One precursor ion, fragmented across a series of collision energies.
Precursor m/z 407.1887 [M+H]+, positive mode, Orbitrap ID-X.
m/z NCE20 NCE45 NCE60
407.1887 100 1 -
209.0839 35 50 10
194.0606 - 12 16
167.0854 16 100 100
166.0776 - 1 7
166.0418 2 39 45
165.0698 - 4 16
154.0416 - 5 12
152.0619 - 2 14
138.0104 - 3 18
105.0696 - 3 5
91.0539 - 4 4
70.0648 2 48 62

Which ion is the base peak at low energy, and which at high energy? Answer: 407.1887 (C25H28ClN2O+) and 167.0854 (C13H11+), respectively.
Question: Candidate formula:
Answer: C25H27ClN2O
Question: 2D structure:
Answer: OC(CN1CCN(c2cccc(Cl)c2)CC1)C(c1ccccc1)c1ccccc1
